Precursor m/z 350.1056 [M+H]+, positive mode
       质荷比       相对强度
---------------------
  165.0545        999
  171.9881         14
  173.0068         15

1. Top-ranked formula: C17H19NO5S
2. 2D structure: CCOC(=O)c1sc(NC(=O)c2c(OC)cccc2OC)cc1C
3. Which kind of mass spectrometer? Orbitrap ID-X
4. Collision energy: 30% (normalized)
